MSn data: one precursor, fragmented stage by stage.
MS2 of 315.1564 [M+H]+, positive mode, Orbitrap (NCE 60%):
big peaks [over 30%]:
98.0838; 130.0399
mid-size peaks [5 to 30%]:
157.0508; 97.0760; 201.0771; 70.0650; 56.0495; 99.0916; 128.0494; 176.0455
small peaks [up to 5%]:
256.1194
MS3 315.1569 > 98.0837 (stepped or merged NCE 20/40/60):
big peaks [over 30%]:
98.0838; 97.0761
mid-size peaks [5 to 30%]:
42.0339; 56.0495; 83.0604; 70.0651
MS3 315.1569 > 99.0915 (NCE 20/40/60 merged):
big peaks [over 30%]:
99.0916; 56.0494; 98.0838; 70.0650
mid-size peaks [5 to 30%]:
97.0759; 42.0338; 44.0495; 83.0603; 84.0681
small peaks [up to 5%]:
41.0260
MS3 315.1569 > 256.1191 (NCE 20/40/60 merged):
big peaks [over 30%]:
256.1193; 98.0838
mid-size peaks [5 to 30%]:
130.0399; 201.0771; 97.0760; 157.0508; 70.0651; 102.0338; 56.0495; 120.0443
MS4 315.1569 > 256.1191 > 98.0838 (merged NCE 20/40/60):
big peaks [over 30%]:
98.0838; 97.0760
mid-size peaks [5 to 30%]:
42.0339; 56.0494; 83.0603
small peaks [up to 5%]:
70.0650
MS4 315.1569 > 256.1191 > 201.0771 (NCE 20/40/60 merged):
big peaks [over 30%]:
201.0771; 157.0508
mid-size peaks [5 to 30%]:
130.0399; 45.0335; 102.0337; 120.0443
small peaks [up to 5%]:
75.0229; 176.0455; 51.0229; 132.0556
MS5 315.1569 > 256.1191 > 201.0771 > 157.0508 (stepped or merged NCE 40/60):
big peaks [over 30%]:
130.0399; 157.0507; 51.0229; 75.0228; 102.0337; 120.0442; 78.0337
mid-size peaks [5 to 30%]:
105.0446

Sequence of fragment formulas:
C15H19N6O2+ -(C10H9N4O2)-> C5H10N2+
C15H19N6O2+ -(C10H8N4O2)-> C5H11N2+
C15H19N6O2+ -(C2H5NO)-> C13H14N5O+ -(C8H4N3O)-> C5H10N2+
C15H19N6O2+ -(C2H5NO)-> C13H14N5O+ -(C3H5N)-> C10H9N4O+ -(C2H4O)-> C8H5N4+
FORMULA	C15H18N6O2
NAME	2-[4-(1,2,4-benzotriazine-3-carbonyl)piperazin-1-yl]-N-methylacetamide
SMILES	n1nc2ccccc2nc1C(=O)N1CCN(CC(=O)NC)CC1
